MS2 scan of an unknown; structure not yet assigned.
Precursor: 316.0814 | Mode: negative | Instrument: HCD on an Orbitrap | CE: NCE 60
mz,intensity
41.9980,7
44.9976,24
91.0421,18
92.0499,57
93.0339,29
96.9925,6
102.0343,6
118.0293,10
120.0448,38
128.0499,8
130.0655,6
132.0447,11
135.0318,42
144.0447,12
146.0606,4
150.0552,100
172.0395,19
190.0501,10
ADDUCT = [M-H]-
FORMULA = C16H15NO6
SMILES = c1ccc(C(=O)OC)c(NC(=O)C2C3C=CC(O3)C2C(=O)O)c1
